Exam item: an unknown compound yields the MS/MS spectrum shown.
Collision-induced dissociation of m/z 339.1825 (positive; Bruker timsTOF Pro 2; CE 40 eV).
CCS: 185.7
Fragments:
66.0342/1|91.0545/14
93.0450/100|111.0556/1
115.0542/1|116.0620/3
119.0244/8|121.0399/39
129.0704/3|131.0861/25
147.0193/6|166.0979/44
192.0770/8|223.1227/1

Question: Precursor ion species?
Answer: [M+H]+
Question: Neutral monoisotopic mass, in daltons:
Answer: 338.1743
Question: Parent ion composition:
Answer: C19H23N4O2+
Question: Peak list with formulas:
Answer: 192.0770 C9H10N3O2+, 166.0979 C8H12N3O+, 147.0193 C7H3N2O2+, 131.0861 C10H11+, 121.0399 C6H5N2O+, 119.0244 C6H3N2O+, 93.0450 C5H5N2+, 91.0545 C7H7+
Question: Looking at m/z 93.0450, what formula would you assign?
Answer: C5H5N2+
Question: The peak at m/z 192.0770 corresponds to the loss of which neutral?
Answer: C10H13N
Question: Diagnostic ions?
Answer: 91.0545 = benzyl/tropylium
Question: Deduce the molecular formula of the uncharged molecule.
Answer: C19H22N4O2
Question: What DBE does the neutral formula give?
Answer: 11
Question: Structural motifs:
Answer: amide; urea; benzene ring; pyridine
Question: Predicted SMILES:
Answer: c1(C(=O)N(C)C)cc(NC(=O)NC(c2ccccc2)C2CC2)ccn1
